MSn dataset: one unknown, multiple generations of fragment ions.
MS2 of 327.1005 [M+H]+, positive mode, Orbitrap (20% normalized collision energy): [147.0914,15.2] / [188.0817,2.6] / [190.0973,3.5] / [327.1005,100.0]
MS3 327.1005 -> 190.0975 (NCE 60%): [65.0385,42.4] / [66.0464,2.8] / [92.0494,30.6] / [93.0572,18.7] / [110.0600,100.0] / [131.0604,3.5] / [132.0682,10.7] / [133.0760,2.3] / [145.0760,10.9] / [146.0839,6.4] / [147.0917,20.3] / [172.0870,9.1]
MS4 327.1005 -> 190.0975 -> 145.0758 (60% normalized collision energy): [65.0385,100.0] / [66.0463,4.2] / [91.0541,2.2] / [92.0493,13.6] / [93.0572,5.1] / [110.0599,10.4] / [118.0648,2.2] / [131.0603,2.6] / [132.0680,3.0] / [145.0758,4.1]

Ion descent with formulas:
C17H16ClN4O+ -(C7H4ClN)-> C10H12N3O+ -(CH3NO)-> C9H9N2+
Assigned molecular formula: C17H15ClN4O. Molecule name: N'-(3-chlorobenzylidene)-2,6-dimethylimidazo[1,2-a]pyridine-3-carbohydrazide. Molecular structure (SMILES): Cc1ccc2nc(C)c(C(=O)NN=Cc3cccc(Cl)c3)n2c1.
